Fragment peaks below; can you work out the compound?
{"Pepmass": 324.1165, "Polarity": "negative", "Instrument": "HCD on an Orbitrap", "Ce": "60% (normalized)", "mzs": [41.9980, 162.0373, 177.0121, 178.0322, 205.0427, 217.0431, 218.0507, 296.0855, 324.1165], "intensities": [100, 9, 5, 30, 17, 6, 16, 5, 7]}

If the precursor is [M-H]-, then M = 324.1165 + 1.0073 = 325.1238 Da.
Of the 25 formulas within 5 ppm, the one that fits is C18H19N3OS (-3.4 ppm, RDBE 11).
Assigned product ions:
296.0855 C16H14N3OS-, loss of ethylene (C2H4)
218.0507 C11H10N2OS-, loss of C7H8N
217.0431 C11H9N2OS-, loss of C7H9N
205.0427 C10H9N2OS-, loss of C8H9N
177.0121 C8H5N2OS-, loss of C10H13N
41.9980 CNO-, loss of C17H18N2S; cyanate
Final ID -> Cc1ccc(NCc2nc3sc4c(c3c(=O)[nH]2)CCCC4)cc1 | C18H19N3OS
